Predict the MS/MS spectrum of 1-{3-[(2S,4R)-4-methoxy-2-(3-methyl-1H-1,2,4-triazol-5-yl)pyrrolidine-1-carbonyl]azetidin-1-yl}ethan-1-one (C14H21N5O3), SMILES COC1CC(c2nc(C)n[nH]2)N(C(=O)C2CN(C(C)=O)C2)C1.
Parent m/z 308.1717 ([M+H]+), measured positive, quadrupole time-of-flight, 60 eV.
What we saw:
```
m/z 68.050 intensiteit 46
m/z 78.033 intensiteit 8
m/z 81.044 intensiteit 16
m/z 84.045 intensiteit 24
m/z 84.056 intensiteit 89
m/z 86.060 intensiteit 10
m/z 96.054 intensiteit 8
m/z 100.076 intensiteit 32
m/z 109.040 intensiteit 11
m/z 110.035 intensiteit 22
m/z 110.072 intensiteit 50
m/z 122.071 intensiteit 26
m/z 134.071 intensiteit 100
m/z 136.086 intensiteit 7
m/z 138.067 intensiteit 15
m/z 150.066 intensiteit 25
```
